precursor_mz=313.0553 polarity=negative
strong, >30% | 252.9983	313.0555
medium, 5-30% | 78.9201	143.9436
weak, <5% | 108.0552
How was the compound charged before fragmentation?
[M-H]-
Give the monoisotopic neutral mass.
314.0630
Chemical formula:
C13H19BrN2O2
Are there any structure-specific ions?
78.9201 = bromide
Structural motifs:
amide; piperidine; aryl bromide
SMILES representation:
CCCOC1CCCN(C(=O)c2cc(Br)c[nH]2)C1
Instrument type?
Bruker timsTOF Pro 2
Energy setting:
20/40/60 eV combined
Collision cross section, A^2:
167.1
